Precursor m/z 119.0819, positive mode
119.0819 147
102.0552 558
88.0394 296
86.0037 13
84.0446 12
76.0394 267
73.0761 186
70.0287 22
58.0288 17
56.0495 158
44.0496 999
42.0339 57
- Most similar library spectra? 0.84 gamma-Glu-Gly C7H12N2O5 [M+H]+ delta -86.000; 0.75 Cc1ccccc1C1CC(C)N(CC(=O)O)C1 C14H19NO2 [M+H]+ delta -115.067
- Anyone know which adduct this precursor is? [M+H]+
- Candidate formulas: C4H10N2O2 (+3.4 ppm)
- Determine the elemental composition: C4H10N2O2
- Major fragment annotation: 102.0552 C4H8NO2+, 88.0394 C3H6NO2+, 76.0394 C2H6NO2+, 73.0761 C3H9N2+, 44.0496 C2H6N+
- Observed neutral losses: H3N (ammonia) to 102.0552, CH5N (methylamine) to 88.0394, CH2O2 (formic acid (or H2O + CO)) to 73.0761, C2H5NO2 (glycine) to 44.0496
- npclassifier: Amino acids and Peptides / Small peptides / Aminoacids
- Functional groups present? carboxylic acid, primary amine, secondary amine
- Structure, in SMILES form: CNCC(N)C(=O)O
- Compound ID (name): alpha-Amino-beta-methylaminopropionic acid
- Exam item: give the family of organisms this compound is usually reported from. Cycadaceae
- Instrument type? Orbitrap ID-X
- Which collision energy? 20% (normalized)
